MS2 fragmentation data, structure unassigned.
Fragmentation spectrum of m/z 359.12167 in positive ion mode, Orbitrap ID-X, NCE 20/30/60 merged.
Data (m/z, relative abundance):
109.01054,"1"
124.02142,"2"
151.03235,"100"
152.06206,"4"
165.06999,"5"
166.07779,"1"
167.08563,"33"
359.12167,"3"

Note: [M+H]+ assumed; M = 359.12167 - 1.0073 = 358.1144 Da.
Even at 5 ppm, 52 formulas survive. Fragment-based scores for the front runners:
C9H17F3N8O2S -0.9 ppm, 100%
C22H18N2OS +1.1 ppm, 100%
C19H19FN2O2S -2.0 ppm, 100%
Fragment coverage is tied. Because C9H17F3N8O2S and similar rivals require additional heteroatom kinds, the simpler C22H18N2OS is chosen (+1.1 ppm; RDBE 15).
Interpretation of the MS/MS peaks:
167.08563 C13H11+, loss of C9H8N2OS
165.06999 C13H9+, loss of C9H10N2OS
151.03235 C7H7N2S+, loss of C15H12O
Observed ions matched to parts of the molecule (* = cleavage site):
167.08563 *C(c1ccccc1)c1ccccc1
165.06999 *C(c1ccccc1)c1ccccc1
151.03235 *Nc1nc2ccccc2s1
The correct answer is IGS-1.76, C22H18N2OS, SMILES O=C(CC(c1ccccc1)c1ccccc1)Nc1nc2ccccc2s1.
Name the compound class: Benzenoids > Benzene and substituted derivatives > Diphenylmethanes
